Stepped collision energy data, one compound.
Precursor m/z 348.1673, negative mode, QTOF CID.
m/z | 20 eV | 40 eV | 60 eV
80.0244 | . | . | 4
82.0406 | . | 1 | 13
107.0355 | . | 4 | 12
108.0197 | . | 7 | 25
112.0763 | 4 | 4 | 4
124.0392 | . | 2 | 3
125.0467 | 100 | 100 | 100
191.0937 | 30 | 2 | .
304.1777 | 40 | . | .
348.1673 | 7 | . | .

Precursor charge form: [M-H]-. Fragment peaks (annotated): 304.1777 C15H22N5O2-; 191.0937 C9H11N4O-; 125.0467 C4H5N4O-; 108.0197 C4H2N3O-; 82.0406 C3H4N3-. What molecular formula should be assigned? C16H23N5O4. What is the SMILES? CC1(C)CC1(C(=O)O)C(=O)N1CCC(n2cnc(C(N)=O)c2N)CC1.
